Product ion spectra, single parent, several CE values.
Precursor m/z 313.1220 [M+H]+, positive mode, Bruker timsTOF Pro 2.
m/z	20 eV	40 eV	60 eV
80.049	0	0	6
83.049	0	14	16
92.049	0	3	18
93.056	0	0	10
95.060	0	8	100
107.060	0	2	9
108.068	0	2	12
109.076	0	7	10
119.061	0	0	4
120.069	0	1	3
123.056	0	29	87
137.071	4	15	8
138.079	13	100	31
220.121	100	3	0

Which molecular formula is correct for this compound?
C14H20N2O4S
Can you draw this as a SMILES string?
S(=O)(=O)(CC)Nc1ccc(NC(=O)C2CC2C)cc1OC
